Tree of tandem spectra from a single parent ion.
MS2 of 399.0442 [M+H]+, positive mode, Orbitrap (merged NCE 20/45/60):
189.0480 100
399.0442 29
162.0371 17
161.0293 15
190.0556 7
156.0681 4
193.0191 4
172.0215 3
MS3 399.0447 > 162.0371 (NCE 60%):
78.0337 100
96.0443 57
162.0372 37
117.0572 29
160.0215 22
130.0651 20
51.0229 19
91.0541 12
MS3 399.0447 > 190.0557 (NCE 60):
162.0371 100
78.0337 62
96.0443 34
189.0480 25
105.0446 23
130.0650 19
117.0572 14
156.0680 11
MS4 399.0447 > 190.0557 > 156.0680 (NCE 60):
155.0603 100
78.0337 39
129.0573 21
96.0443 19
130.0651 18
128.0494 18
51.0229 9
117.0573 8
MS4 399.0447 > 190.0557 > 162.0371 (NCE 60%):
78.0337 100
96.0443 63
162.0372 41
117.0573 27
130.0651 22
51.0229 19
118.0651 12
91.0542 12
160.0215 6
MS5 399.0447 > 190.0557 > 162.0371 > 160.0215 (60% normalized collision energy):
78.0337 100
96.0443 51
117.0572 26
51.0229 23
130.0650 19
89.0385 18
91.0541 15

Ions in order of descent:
C17H14F3N2O2S2+ -(C8H6F3NO2S)-> C9H8NS+
C17H14F3N2O2S2+ -(C7H4F3O2S)-> C10H10N2S+ -(H2S)-> C10H8N2+
C17H14F3N2O2S2+ -(C7H4F3O2S)-> C10H10N2S+ -(CH2N)-> C9H8NS+ -(H2)-> C9H6NS+
formula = C17H13F3N2O2S2
smiles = O=S(=O)(NCc1ccnc(-c2ccsc2)c1)c1ccccc1C(F)(F)F
